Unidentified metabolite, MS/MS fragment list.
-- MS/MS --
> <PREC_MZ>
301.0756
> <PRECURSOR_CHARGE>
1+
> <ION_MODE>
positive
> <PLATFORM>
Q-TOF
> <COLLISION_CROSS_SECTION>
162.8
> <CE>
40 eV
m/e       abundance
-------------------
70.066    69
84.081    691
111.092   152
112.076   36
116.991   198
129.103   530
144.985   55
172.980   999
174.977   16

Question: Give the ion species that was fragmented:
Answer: [M+H]+
Question: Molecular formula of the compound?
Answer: C13H14ClFN2O3
Question: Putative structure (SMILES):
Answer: CN1CCCC(NC(=O)c2cc(F)cc(Cl)c2O)C1=O
Question: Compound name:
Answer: 3-chloro-5-fluoro-2-hydroxy-N-(1-methyl-2-oxopiperidin-3-yl)benzamide
